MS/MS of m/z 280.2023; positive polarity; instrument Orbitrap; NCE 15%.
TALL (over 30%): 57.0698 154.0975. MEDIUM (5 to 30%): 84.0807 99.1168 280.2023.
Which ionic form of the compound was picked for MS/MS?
[M+H]+
Determine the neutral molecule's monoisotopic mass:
279.1947
What's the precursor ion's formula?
C15H26N3O2+
Assign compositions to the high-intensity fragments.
154.0975 C7H12N3O+, 99.1168 C7H15+, 84.0807 C5H10N+, 57.0698 C4H9+
What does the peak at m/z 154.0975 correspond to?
C7H12N3O+
Which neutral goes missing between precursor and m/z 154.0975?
C8H14O
What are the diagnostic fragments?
84.0807 = tetrahydropyridinium (piperidine type); 57.0698 = butyl cation
What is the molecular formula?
C15H25N3O2
Rings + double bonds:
5
What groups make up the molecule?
amide, piperidine
Structure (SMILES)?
CCCC(C(=O)N1CCCCC1c1ncon1)C(C)C
